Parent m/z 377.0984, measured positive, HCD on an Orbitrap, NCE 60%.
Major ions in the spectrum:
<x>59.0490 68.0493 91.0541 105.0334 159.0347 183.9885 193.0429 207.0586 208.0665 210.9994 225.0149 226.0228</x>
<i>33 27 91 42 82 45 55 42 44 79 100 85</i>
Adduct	[M+H]+
Neutral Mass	376.0915
Candidate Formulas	C15H16ClF3N4O2 (-0.7 ppm), C18H20N2O3S2 (-1.1 ppm), C17H20Cl2F2N2O (-2.5 ppm), C18H23ClF2S2 (+3.6 ppm), C16H21ClO8 (-3.6 ppm); 76 CHNOPSFCl formulas within 5 ppm
Formula	C18H20N2O3S2
Fragments	226.0228 C9H10N2OS2+; 225.0149 C9H9N2OS2+; 91.0541 C7H7+
Groups	ketone, methoxy, thioether, benzene ring, pyrimidine
Smiles	COCCn1c(SCC(=O)c2ccccc2)nc2c(c1=O)SC(C)C2
